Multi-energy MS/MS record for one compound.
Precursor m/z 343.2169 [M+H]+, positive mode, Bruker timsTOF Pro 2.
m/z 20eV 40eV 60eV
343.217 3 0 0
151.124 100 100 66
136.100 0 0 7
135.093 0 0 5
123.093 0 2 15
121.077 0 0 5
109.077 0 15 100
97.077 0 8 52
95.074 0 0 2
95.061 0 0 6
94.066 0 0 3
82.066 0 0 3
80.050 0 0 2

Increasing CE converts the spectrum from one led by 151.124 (C9H15N2+) to one led by 109.077 (C6H9N2+).
FORMULA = C16H30N4O2S
SMILES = CN(C1CCN(Cc2cn(C)nc2C(C)(C)C)CC1)S(C)(=O)=O
